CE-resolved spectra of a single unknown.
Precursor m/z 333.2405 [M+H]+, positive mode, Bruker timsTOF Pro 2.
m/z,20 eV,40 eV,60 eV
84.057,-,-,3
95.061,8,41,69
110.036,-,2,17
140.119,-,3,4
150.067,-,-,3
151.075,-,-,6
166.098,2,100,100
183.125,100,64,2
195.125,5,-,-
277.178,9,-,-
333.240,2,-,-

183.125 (C8H15N4O+) is most intense at low collision energy but is overtaken by 166.098 (C8H12N3O+) at high collision energy.
{"fragments": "183.125 C8H15N4O+; 166.098 C8H12N3O+; 95.061 C5H7N2+", "formula": "C17H28N6O", "name": "1-(1,3-di-tert-butyl-1H-pyrazol-5-yl)-3-[(3-methyl-1H-pyrazol-4-yl)methyl]urea", "smiles": "Cc1n[nH]cc1CNC(=O)Nc1cc(C(C)(C)C)nn1C(C)(C)C"}
